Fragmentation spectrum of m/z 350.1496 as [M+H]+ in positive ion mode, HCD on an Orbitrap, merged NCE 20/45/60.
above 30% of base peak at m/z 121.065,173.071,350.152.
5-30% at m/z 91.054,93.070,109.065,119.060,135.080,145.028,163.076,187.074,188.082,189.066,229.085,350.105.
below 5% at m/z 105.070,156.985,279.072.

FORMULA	C20H19N3O3
SMILES	CCc1nc2cc(-c3noc(CCc4ccccc4OC)n3)ccc2o1
